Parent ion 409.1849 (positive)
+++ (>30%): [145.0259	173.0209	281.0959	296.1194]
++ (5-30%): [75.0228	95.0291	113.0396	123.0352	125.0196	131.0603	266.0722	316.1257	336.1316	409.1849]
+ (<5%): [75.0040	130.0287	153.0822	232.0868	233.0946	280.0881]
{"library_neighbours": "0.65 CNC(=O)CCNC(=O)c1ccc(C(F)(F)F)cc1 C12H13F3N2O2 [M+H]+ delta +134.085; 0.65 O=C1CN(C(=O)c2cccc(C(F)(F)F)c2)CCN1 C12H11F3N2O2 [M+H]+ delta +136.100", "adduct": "[M+H]+", "formula": "C20H23F3N4O2", "fragments": "316.1257 C17H16F2N3O+; 296.1194 C17H15FN3O+; 173.0209 C8H4F3O+; 145.0259 C7H4F3+; 75.0228 C6H3+", "smiles": "CCC(=O)NCc1nc2c(n1CC)CN(C(=O)c1ccccc1C(F)(F)F)CC2", "instrument": "Orbitrap ID-X, MSn scans merged into one pseudo-MS2", "collision_energy": "merged NCE 20/30/40/45/60"}
